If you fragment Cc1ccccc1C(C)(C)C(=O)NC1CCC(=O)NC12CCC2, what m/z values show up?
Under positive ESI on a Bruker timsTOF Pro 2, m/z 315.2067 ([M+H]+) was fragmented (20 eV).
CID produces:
315.2069	601
155.1183	828
138.0917	184
133.1015	999
105.0702	66
Collision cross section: 176.2
